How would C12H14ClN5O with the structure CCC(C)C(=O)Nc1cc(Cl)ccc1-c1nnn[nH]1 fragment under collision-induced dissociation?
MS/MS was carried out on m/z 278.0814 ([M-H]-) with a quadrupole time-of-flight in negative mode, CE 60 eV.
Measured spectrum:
m/e RelativeIntensity
76.019 12
115.030 22
130.029 16
148.077 8
149.073 10
151.006 100
151.992 21
152.029 8
156.044 17
164.998 27
169.038 3
169.042 14
170.050 15
189.996 8
205.016 11
235.067 15
Ion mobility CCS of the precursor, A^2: 164.1
